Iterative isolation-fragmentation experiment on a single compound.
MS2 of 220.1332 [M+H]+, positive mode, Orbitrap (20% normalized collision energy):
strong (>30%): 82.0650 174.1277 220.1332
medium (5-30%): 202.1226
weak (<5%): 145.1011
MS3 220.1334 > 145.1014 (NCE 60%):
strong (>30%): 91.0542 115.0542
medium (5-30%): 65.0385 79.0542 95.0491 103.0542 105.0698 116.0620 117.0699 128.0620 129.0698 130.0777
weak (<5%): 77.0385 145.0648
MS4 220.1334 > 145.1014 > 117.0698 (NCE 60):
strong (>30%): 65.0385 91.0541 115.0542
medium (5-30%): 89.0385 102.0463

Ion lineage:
C13H18NO2+ -(C2H5NO2)-> C11H13+ -(C2H4)-> C9H9+
Formula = C13H17NO2
Smiles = O=C(O)C(c1ccccc1)C1CCNCC1
Name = a-Phenyl-4-piperidineacetic acid
